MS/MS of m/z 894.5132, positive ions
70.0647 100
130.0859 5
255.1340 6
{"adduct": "[M+H]+", "formula": "C50H67N7O8", "diagnostic_ions": "70.0647 = pyrrolinium (proline/pyrrolidine immonium)", "class": "Organic acids and derivatives > Carboxylic acids and derivatives > Amino acids, peptides, and analogues", "smiles": "COC(=O)NC(C(=O)N1CCCC1C(=O)Nc1ccc(C2CCC(c3ccc(NC(=O)C4CCCN4C(=O)C(NC(=O)OC)C(C)C)cc3)N2c2ccc(C(C)(C)C)cc2)cc1)C(C)C", "name": "Ombitasvir", "instrument": "Orbitrap ID-X", "collision_energy": "NCE 30"}
